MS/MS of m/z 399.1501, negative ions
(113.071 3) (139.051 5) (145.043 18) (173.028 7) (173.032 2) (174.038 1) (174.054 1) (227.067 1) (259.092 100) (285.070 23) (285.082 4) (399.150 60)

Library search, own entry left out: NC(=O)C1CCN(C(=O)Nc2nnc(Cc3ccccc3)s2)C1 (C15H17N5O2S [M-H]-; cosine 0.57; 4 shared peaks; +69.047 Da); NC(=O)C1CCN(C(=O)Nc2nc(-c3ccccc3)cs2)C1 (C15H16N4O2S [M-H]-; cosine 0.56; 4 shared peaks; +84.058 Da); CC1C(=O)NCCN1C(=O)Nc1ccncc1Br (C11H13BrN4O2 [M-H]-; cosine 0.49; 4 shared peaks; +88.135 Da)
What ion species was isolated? [M-H]-
neutral_monoisotopic_mass: 400.1569
Possible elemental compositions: C20H24N4O3S (+1.2 ppm), C15H28O12 (-1.7 ppm), C22H25ClF4 (-1.8 ppm), C17H31ClF2N2S2 (-2.9 ppm), C14H29N2O9P (-9.2 ppm); 129 CHNOPSFCl formulas within 10 ppm
So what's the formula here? C20H24N4O3S
Name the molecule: (2S)-1-{2-[2-(morpholin-4-yl)-4-phenyl-1,3-thiazol-5-yl]acetyl}pyrrolidine-2-carboxamide
Predicted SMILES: NC(=O)C1CCCN1C(=O)Cc1sc(N2CCOCC2)nc1-c1ccccc1
Instrument: Bruker timsTOF Pro 2
CE: 20 eV
Collision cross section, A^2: 206.2
